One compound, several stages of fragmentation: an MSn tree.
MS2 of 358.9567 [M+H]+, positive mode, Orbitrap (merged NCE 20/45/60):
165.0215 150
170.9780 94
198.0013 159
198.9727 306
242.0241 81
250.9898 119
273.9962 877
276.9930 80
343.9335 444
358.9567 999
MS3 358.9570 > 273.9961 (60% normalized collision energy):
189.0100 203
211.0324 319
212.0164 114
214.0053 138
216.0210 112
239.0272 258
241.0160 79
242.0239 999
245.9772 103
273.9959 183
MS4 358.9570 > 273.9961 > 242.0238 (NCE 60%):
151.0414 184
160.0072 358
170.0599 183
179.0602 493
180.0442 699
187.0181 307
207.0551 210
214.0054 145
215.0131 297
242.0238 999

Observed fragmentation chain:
C14H10Cl3N2OS+ -(CH3Cl2)-> C13H7ClN2OS+ -(S)-> C13H7ClN2O+
Molecular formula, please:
C14H9Cl3N2OS
Which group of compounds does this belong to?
Organooxygen compounds / Ethers
Any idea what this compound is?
Triclabendazole
Molecular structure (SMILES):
CSc1nc2cc(Oc3cccc(Cl)c3Cl)c(Cl)cc2[nH]1
